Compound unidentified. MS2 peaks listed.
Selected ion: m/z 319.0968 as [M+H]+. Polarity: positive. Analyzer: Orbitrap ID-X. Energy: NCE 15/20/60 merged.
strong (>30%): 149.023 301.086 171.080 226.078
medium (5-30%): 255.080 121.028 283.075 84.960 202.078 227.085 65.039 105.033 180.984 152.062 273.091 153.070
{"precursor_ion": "C20H15O4+", "fragments": "301.086 C20H13O3+, 283.075 C20H11O2+, 255.080 C19H11O+, 227.085 C18H11+, 226.078 C18H10+, 171.080 C12H11O+, 149.023 C8H5O3+, 121.028 C7H5O2+", "neutral_losses": "H2O (water) to 301.086, H4O2 (two waters) to 283.075", "diagnostic_ions": "105.033 = benzoyl", "formula": "C20H14O4", "rdbe": "14", "class": "Benzenoids > Benzene and substituted derivatives > Benzophenones", "groups": "carboxylic acid; ketone; phenol; benzene ring", "smiles": "O=C(O)c1ccccc1C(=O)c1ccc(O)c(-c2ccccc2)c1", "name": "Fendizoic acid"}
